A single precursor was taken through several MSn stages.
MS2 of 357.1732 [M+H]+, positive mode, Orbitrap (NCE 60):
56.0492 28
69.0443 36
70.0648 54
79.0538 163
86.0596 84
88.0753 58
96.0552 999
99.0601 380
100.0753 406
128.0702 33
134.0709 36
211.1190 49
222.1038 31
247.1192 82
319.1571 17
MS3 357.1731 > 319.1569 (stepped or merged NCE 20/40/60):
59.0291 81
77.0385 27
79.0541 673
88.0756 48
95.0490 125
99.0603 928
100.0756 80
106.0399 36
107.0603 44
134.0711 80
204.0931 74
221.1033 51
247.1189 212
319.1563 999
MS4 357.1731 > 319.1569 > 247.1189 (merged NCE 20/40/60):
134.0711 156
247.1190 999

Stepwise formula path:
C16H23F2N4O3+ -(FH3O)-> C16H20FN4O2+ -(C4H5F)-> C12H15N4O2+
formula: C16H22F2N4O3
smiles: O=C(Nc1ccn(CC(=O)N2CCOCC2)n1)C1CCC(F)(F)CC1
